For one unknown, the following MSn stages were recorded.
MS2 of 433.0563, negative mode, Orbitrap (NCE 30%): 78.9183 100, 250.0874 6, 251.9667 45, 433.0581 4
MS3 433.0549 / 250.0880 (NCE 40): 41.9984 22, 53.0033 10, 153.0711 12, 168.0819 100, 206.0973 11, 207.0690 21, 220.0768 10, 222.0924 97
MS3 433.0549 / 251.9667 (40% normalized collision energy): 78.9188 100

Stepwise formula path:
C23H18BrN2O2-, minus C7H6BrN gives C16H12NO2-
C23H18BrN2O2-, minus C13H11N gives C10H7BrNO2-
Adduct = [M-H]-
Formula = C23H19BrN2O2
Smiles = O=C(Nc1ccccc1Br)C1CC(=O)N(c2ccc3c4c(cccc24)CC3)C1
